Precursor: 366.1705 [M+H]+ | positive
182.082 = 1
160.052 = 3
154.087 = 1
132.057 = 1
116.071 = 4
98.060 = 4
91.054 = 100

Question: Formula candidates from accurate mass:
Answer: C15H23N7O2S (-0.5 ppm), C22H23NO4 (+1.4 ppm), C20H25F2NOS (+2.0 ppm), C13H28N5O3PS (-5.0 ppm), C14H25ClF5N3 (-6.8 ppm); 63 CHNOPSFCl formulas within 10 ppm
Question: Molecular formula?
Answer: C22H23NO4
Question: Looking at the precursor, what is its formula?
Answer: C22H24NO4+
Question: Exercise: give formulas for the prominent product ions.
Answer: 160.052 C10H8O2+; 116.071 C5H10NO2+; 98.060 C5H8NO+; 91.054 C7H7+
Question: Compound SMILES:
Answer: O=C(O)C1CCN(C(=O)C2CC2c2ccc(OCc3ccccc3)cc2)C1
Question: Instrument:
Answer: Bruker timsTOF Pro 2
Question: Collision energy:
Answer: 40 eV
Question: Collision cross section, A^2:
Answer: 195.2
